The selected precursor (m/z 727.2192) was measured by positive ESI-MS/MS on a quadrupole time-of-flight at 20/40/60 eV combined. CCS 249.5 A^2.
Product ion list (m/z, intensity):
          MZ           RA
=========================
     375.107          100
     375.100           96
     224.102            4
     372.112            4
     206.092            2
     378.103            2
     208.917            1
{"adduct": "[2M+Na]+", "neutral_mass": "352.1147", "formula": "C16H15F3N4O2", "rdbe": "10", "groups": "amide, alcohol, benzene ring, pyrrolidine, trifluoromethyl", "smiles": "Nc1nccnc1C(=O)N1CC(O)CC1c1cccc(C(F)(F)F)c1"}
